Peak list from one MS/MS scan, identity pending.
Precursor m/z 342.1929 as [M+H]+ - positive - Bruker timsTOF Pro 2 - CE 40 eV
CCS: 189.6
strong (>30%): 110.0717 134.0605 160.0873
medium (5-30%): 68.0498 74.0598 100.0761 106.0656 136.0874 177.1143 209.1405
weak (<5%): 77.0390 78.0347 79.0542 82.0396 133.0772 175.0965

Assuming [M+H]+, subtracting the adduct gives 342.1929 - 1.0073 = 341.1856 Da for the neutral.
Entry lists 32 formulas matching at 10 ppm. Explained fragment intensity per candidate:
C18H23N5O2 +1.3 ppm, 100%
C13H24ClN9 +3.8 ppm, 100%
C16H22F3N5 +8.5 ppm, 100%
Equal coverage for C18H23N5O2 and C13H24ClN9 in the MS/MS; the formula we report is C18H23N5O2 (+1.3 ppm, RDBE 10).
Explained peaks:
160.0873 C9H10N3+, loss of C9H14N2O2
136.0874 C7H10N3+, loss of C11H14N2O2
134.0605 C8H8NO+, loss of C10H16N4O
110.0717 C5H8N3+, loss of C13H16N2O2
106.0656 C7H8N+, loss of C11H16N4O2
Putative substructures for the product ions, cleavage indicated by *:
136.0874 *CC(*)c1nc(C2CC2)n[nH]1
134.0605 *C(=O)Cc1ccc(C)nc1
110.0717 *c1nc(C2CC2)n[nH]1
106.0656 *Cc1ccc(C)nc1
Confirmed: COC1CC(c2nc(C3CC3)n[nH]2)N(C(=O)Cc2ccc(C)nc2)C1 (C18H23N5O2).
